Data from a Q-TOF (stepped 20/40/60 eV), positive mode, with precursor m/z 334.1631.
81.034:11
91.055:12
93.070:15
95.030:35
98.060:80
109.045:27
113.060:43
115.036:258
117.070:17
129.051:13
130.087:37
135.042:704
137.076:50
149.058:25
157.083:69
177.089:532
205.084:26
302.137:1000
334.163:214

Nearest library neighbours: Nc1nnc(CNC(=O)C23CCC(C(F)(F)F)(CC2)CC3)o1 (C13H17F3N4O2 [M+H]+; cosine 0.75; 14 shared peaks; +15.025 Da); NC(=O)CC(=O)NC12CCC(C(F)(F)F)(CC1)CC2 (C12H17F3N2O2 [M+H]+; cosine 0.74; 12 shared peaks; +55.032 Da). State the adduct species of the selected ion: [M+H]+. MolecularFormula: C16H22F3NO3. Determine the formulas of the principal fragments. 302.137 C15H19F3NO2+, 177.089 C9H12F3+, 157.083 C9H11F2+, 137.076 C9H10F+, 135.042 C6H6F3+, 115.036 C6H5F2+, 113.060 C6H9O2+, 98.060 C5H8NO+. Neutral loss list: CH4O (methanol) to 302.137. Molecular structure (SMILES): COC(=O)C1(CNC(=O)C2C3CCC(CC3)C2C(F)(F)F)CC1.
